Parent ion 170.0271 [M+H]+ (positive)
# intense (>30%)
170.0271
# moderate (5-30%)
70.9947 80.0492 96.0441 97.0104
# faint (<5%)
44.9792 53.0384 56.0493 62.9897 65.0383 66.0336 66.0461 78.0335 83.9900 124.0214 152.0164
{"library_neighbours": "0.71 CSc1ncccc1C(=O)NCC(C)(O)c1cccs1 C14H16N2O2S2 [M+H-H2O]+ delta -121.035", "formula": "C7H7NO2S", "fragments": "124.0214 C6H6NS+; 83.9900 C3H2NS+", "smiles": "s1c(C(=O)O)nc2c1CCC2", "instrument": "Orbitrap ID-X", "collision_energy": "merged NCE 20/60"}
